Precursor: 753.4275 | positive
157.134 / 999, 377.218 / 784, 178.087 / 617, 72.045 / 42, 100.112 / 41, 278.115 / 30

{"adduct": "[2M+H]+", "neutral_mass": "376.2111", "formula": "C19H28N4O4", "groups": "amide; urea; benzene ring", "smiles": "CNC(=O)COc1ccc(CNC(=O)NCC(=O)NC2CCCCC2)cc1", "instrument": "Bruker timsTOF Pro 2", "collision_energy": "20/40/60 eV combined", "ccs": "272.4"}
